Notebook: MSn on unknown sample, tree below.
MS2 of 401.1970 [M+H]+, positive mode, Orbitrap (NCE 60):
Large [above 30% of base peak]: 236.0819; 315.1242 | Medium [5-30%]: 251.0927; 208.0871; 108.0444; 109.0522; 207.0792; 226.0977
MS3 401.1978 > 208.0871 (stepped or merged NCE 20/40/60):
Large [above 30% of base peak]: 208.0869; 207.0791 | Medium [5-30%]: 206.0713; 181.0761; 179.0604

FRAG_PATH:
C24H25N4O2+ -(C11H15NO2)-> C13H10N3+
{"formula": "C24H24N4O2", "smiles": "C(C)Oc1ccc(Nc2nc3ccccc3nc2Nc2ccc(OCC)cc2)cc1"}
